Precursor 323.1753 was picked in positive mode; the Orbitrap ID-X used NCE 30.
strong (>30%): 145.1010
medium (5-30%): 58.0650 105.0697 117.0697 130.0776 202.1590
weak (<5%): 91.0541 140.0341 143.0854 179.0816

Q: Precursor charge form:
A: [M+H]+
Q: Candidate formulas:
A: C20H22N2O2 (-0.3 ppm), C15H25F3N2S (-3.2 ppm), C15H22F4N2O (+3.7 ppm), C13H19FN8O (+4.5 ppm); 14 CHNOPSFCl formulas within 5 ppm
Q: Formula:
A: C20H22N2O2
Q: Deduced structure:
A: Cc1ccccc1C1CC(N(C(=O)c2ncccc2O)C2CC2)C1
